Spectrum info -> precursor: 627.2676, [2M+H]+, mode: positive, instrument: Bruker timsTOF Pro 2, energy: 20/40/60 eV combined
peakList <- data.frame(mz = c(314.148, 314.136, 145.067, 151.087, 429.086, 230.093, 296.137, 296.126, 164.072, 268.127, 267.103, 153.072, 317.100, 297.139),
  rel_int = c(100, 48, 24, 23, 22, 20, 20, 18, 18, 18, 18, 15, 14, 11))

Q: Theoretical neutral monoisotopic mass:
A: 313.1314
Q: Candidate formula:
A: C18H19NO4
Q: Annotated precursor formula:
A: C36H39N2O8+
Q: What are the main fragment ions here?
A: 267.103 C17H15O3+, 164.072 C9H10NO2+, 145.067 C10H9O+
Q: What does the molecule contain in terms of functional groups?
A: carboxylic acid, amide, benzene ring, furan
Q: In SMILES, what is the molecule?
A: O=C(NCc1oc2ccccc2c1C)C1CC2(C1)CC2C(=O)O
